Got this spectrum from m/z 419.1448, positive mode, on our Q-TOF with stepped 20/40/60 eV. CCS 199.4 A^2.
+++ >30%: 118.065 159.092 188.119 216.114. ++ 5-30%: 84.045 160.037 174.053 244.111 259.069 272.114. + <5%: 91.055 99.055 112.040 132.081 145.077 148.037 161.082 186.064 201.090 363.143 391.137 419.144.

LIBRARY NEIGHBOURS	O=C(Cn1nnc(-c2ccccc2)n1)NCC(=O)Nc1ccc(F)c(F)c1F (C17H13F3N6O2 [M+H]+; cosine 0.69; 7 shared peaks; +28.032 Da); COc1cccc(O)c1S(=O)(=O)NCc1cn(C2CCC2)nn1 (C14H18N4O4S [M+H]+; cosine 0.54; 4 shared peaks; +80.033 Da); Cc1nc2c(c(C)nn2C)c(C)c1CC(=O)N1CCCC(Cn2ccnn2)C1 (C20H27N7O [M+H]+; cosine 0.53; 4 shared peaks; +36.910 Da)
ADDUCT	[M+H]+
FORMULA	C19H17F3N6O2
FRAGMENTS	272.114 C13H14N5O2+, 160.037 C7H5F3N+, 84.045 C4H6NO+
SMILES	Cc1ccc(-c2nnn(C(C)C(=O)NCC(=O)Nc3ccc(F)c(F)c3F)n2)cc1
